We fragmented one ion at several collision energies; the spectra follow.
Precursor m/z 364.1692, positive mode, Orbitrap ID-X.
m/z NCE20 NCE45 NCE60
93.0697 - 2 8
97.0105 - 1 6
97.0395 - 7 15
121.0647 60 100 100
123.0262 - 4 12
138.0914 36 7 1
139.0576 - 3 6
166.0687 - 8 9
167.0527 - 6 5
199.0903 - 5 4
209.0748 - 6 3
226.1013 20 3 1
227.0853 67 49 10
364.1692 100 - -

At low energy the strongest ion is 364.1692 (C18H26N3O3S+), but at high energy 121.0647 (C8H9O+) outgrows it.
- What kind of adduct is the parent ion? [M+H]+
- Which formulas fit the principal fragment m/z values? 226.1013 C10H16N3OS+; 138.0914 C8H12NO+; 123.0262 C7H7S+; 121.0647 C8H9O+; 97.0395 C4H5N2O+
- Formula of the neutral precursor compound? C18H25N3O3S
- So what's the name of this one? Biotinyl tyramide
- Molecular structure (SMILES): O=C(CCCCC1SCC2NC(=O)NC21)NCCc1ccc(O)cc1
